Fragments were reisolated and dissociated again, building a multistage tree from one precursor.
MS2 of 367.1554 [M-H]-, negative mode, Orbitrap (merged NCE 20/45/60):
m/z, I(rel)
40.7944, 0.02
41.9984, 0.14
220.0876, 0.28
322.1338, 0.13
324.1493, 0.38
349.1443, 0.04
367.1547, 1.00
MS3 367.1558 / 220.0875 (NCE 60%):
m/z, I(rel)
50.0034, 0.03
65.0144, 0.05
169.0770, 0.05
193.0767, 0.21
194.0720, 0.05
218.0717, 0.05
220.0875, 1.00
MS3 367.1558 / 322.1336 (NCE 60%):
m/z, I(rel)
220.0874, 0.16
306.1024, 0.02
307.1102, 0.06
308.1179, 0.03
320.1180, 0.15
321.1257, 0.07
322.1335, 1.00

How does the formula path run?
C23H19N4O-, minus C9H9NO gives C14H10N3-
C23H19N4O-, minus CH3NO gives C22H16N3-
Question: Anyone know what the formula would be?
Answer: C23H20N4O
Question: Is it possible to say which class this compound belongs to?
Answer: Organoheterocyclic compounds > Quinolines and derivatives > Quinoline carboxamides
Question: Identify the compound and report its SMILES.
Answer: Cc1ccc(Nc2c(C(N)=O)cnc3cc(-c4ccncc4)ccc23)cc1C
Question: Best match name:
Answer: cFMS Receptor Inhibitor II
